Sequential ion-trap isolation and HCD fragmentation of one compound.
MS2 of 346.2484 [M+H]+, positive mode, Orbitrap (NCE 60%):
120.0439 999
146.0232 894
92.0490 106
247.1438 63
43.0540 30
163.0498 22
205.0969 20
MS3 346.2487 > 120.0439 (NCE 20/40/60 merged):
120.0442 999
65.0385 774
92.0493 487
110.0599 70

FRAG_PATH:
C20H32N3O2+ -(C13H26N2O)-> C7H6NO+
1. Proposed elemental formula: C20H31N3O2
2. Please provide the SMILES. CCCN(CCC)C(=O)c1ccc(NC(=O)NC2CCCCC2)cc1
3. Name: 4-{[(cyclohexylamino)carbonyl]amino}-N,N-dipropylbenzamide
